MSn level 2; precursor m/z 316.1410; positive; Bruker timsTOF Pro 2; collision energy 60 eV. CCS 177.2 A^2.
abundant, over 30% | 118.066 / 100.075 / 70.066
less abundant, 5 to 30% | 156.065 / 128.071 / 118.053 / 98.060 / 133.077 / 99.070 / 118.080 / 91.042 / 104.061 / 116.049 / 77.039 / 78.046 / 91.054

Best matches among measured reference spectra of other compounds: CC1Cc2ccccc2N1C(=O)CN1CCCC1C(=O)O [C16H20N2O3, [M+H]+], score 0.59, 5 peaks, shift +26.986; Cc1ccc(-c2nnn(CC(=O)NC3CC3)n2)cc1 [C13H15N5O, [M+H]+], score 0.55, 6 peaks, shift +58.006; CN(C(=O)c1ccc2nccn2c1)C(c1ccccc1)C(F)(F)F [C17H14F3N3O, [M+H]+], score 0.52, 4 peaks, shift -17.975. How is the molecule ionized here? [M+H]+. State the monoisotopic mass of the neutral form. 315.1331. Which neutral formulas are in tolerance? C12H26FNO3S2 (-0.3 ppm), C15H17N5O3 (+1.9 ppm), C13H14FN9 (-6.0 ppm), C10H23F2N5S2 (-8.2 ppm); 36 CHNOPSFCl formulas within 10 ppm. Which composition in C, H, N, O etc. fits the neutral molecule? C15H17N5O3. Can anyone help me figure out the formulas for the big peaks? 156.065 C7H10NO3+, 128.071 C6H10NO2+, 100.075 C5H10NO+, 99.070 C5H9NO+, 98.060 C5H8NO+, 91.042 C6H5N+, 77.039 C6H5+, 70.066 C4H8N+. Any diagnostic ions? 77.039 = phenyl; 70.066 = pyrrolinium (proline/pyrrolidine immonium). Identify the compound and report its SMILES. c1(-c2ccc(C)cc2)nnn(CC(=O)N2CCCC2C(=O)O)n1.
